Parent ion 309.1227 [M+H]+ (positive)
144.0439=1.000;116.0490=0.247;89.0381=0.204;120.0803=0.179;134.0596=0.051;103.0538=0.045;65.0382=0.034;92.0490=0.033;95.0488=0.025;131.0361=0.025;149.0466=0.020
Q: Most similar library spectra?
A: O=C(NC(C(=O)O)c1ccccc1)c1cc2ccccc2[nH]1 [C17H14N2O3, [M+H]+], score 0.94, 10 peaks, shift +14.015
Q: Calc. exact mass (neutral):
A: 308.1161
Q: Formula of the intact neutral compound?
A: C18H16N2O3
Q: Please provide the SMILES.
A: O=C(NC(Cc1ccccc1)C(=O)O)c1cc2ccccc2[nH]1
Q: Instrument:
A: Orbitrap ID-X
Q: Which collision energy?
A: 60% (normalized)
